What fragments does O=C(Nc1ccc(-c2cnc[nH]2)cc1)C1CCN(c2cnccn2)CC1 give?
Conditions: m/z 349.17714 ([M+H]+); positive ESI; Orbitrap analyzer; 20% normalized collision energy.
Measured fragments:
big peaks (above 30% of base peak): 190.09753 [C10H12N3O+] | mid-size peaks (5-30%): 160.08691 [C9H10N3+] 162.10265 [C9H12N3+] 349.17655 [C19H21N6O+] | small peaks (below 5%): 108.05560 [C5H6N3+]
